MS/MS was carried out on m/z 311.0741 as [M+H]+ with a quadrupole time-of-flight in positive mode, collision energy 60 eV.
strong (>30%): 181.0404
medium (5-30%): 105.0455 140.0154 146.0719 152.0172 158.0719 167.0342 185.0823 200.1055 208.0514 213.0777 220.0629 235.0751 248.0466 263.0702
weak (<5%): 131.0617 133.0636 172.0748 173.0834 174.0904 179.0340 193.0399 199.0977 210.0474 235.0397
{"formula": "C13H15ClN4OS", "rdbe": "8", "smiles": "c1(-c2n[nH]c(C)n2)ccc(NC(=O)C(C)SC)cc1Cl"}
